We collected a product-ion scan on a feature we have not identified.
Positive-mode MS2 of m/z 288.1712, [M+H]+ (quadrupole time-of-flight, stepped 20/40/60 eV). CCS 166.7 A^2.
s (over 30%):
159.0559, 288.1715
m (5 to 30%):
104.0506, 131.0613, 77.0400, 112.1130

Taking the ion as [M+H]+, the neutral mass is 288.1712 - 1.0073 = 287.1639 Da.
14 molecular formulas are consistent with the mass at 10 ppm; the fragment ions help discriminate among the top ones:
C9H21N9S -0.5 ppm, 29%
C8H23ClFN7O +0.9 ppm, 68%
C16H21N3O2 +1.9 ppm, 100%
C11H22ClN7 +4.9 ppm, 11%
C9H18FN9O +7.3 ppm, 29%
The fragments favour C16H21N3O2 (+1.9 ppm; RDBE 8).
Fragment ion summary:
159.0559 C9H7N2O+, loss of C7H15NO
131.0613 C8H7N2+, loss of C8H15NO2
112.1130 C7H14N+, loss of C9H8N2O2
104.0506 C7H6N+, loss of C9H16N2O2
77.0400 C6H5+, loss of C10H17N3O2; phenyl
Formula C16H21N3O2 - structure Cc1cc(C(=O)N2CCCC(C)(CO)C2)c2n[nH]cc2c1.
